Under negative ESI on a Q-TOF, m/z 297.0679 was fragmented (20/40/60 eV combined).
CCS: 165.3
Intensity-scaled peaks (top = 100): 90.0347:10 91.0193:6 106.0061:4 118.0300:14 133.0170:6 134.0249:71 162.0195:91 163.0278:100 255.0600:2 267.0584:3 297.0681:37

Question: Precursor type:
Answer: [M-H]-
Question: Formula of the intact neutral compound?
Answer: C16H11FN2O3
Question: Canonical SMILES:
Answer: N#Cc1cc(COc2cccc3c2NC(=O)CO3)ccc1F
